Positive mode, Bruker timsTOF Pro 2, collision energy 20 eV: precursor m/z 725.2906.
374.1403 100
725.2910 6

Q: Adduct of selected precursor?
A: [2M+Na]+
Q: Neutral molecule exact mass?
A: 351.1504
Q: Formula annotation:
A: C18H25NO4S
